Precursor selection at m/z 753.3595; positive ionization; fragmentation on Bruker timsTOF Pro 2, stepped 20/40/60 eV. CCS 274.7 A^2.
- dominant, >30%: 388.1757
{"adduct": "[2M+Na]+", "formula": "C20H23N5O2"}
